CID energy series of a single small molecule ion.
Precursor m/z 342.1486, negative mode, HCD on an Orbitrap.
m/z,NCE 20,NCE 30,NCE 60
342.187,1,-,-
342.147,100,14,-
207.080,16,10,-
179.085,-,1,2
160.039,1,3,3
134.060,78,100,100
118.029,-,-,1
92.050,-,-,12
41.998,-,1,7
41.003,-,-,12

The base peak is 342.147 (C23H20NO2-) when the collision energy is low and 134.060 (C8H8NO-) when it is high.
How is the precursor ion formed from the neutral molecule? [M-H]-
Predicted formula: C23H21NO2
Give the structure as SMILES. CC(=O)c1cccc(NC(=O)c2ccccc2CCc2ccccc2)c1
